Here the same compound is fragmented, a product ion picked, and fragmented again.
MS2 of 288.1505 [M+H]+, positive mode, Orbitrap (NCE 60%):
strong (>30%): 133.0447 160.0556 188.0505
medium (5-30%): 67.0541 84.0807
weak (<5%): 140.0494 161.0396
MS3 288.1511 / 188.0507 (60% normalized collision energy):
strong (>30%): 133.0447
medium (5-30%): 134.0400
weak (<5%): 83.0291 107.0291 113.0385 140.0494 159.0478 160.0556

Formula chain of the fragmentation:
C16H19FN3O+, minus C5H12N2 gives C11H7FNO+
formula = C16H18FN3O
smiles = NC(CNC(=O)c1c[nH]cc1-c1ccc(F)cc1)C1CC1
